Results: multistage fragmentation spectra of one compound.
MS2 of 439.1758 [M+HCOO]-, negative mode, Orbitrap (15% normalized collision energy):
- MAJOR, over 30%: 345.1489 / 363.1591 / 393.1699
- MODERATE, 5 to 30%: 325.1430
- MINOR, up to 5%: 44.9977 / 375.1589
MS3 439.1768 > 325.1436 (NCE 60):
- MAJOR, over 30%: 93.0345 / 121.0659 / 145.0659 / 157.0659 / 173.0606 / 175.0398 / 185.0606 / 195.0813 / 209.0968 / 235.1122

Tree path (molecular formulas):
C22H28FO8- -(C2H7FO4)-> C20H21O4-
1. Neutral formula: C21H27FO6
2. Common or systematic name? triamcinolone
3. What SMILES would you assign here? CC12C=CC(=O)C=C1CCC1C3CC(O)C(O)(C(=O)CO)C3(C)CC(O)C12F
